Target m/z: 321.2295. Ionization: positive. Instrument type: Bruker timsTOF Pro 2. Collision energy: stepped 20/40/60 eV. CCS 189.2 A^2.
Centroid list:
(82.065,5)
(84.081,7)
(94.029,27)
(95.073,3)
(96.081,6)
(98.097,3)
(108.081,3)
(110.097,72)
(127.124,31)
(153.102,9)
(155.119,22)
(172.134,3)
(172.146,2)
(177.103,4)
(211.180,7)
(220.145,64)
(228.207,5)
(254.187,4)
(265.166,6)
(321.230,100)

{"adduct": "[M+H]+", "formula": "C17H28N4O2", "smiles": "[nH]1cccc1C(=O)NCC1CCN(CC(=O)NC(C)(C)C)CC1"}
